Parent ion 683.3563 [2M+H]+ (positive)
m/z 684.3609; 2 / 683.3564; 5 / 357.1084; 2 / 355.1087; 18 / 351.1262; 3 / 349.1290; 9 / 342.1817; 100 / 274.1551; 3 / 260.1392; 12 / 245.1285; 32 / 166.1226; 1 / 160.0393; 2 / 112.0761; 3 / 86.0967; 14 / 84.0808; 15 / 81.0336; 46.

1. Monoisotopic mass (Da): 341.1739
2. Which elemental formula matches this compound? C19H23N3O3
3. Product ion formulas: 342.1817 C19H24N3O3+; 245.1285 C14H17N2O2+; 86.0967 C5H12N+; 84.0808 C5H10N+; 81.0336 C5H5O+
4. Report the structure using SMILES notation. N(Cc1ccco1)C(=O)c1cccc(CNC(=O)N2CCC(C)C2)c1
5. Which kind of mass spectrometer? Bruker timsTOF Pro 2
6. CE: 20/40/60 eV combined
7. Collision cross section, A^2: 247.7
